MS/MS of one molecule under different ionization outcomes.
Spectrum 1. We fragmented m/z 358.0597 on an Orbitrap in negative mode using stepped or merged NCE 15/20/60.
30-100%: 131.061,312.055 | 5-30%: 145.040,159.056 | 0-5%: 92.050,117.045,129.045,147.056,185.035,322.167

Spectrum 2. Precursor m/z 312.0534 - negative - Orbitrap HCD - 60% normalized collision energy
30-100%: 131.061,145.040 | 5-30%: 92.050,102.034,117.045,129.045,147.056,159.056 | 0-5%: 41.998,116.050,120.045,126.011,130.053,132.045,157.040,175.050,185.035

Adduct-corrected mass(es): 313.0615 from 358.0597 as [M+HCOO]-, 313.0607 from 312.0534 as [M-H]-.
Question: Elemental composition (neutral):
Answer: C16H12ClN3O2
Question: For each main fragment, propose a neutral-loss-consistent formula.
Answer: from the [M+HCOO]- precursor, 159.056 C9H7N2O-; 145.040 C8H5N2O-; 131.061 C8H7N2-; 117.045 C7H5N2-
Question: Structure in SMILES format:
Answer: O=C(Cn1c(=O)cnc2ccccc21)Nc1ccc(Cl)cc1
Question: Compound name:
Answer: N-(4-chlorophenyl)-2-(2-oxo-1(2H)-quinoxalinyl)acetamide
